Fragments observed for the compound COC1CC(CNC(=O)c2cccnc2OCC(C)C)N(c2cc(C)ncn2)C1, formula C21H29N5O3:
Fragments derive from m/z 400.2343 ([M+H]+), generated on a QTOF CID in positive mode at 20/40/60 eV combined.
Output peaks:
<msms>
  <peak mz="82.0657" I="64" ion="C5H8N+"/>
  <peak mz="94.0292" I="66" ion="C5H4NO+"/>
  <peak mz="110.0717" I="48" ion="C5H8N3+"/>
  <peak mz="122.0240" I="419" ion="C6H4NO2+"/>
  <peak mz="122.0718" I="25" ion="C6H8N3+"/>
  <peak mz="134.0718" I="119" ion="C7H8N3+"/>
  <peak mz="151.0743" I="32"/>
  <peak mz="166.0978" I="65" ion="C8H12N3O+"/>
  <peak mz="174.1030" I="325" ion="C10H12N3+"/>
  <peak mz="178.0868" I="42" ion="C10H12NO2+"/>
  <peak mz="191.1297" I="33" ion="C10H15N4+"/>
  <peak mz="206.1292" I="319" ion="C11H16N3O+"/>
  <peak mz="223.1557" I="120" ion="C11H19N4O+"/>
  <peak mz="312.1459" I="24" ion="C16H18N5O2+"/>
  <peak mz="344.1722" I="269" ion="C17H22N5O3+"/>
  <peak mz="400.2353" I="999" ion="C21H30N5O3+"/>
</msms>
Ion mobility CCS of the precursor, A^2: 201.4
